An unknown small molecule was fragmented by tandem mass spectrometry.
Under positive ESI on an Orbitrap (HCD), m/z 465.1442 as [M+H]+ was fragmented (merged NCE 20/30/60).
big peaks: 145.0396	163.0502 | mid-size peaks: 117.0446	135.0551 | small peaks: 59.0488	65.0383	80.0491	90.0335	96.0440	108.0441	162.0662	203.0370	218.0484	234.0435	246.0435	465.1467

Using [M+H]+, the arithmetic 465.1442 - 1.0073 gives 464.1369 Da for M.
Formula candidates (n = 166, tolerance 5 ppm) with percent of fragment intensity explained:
C18H18F2N8O5 +0.2 ppm, 100%
C13H24N10O5S2 -0.7 ppm, 100%
C20H24N4O7S +0.8 ppm, 100%
C23H21ClN6O3 +1.2 ppm, 100%
The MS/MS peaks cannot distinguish C23H21ClN6O3 from C18H18F2N8O5. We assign C23H21ClN6O3 (+1.2 ppm error, RDBE 16).
Explaining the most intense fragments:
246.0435 C12H9ClN3O+, loss of C11H13N3O2
163.0502 C8H7N2O2+, loss of C15H15ClN4O
145.0396 C8H5N2O+, loss of C15H17ClN4O2
135.0551 C7H7N2O+, loss of C16H15ClN4O2
117.0446 C7H5N2+, loss of C16H17ClN4O3
59.0488 C3H7O+, loss of C20H15ClN6O2
This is THPP-1 (C23H21ClN6O3): c1cc(Cl)ncc1-c1nc2c(c(OCCOC)n1)CN(C(=O)c1ncn3ccccc13)CC2
